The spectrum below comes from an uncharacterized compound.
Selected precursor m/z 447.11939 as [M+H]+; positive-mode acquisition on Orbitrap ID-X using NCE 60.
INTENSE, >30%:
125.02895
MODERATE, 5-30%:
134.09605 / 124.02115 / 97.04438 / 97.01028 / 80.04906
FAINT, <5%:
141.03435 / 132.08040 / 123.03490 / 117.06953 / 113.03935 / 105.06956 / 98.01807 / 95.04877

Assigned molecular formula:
C22H23FN2O3S2
Identify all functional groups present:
methoxy, tertiary amine, sulfonamide, benzene ring, thiophene, aryl fluoride
Annotated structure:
COc1ccc(F)cc1S(=O)(=O)NCC(c1cccs1)N1CCc2ccccc2C1
